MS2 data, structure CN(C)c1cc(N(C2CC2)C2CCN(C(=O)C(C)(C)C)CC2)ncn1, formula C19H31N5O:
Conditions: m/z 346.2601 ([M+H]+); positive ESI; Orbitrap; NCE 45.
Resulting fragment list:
+++ (>30%): m/z 57.0696 [C4H9+]
++ (5-30%): m/z 168.1382 [C10H18NO+]; 179.1291 [C9H15N4+]
+ (<5%): m/z 84.0804 [C5H10N+]; 120.0441; 146.0233
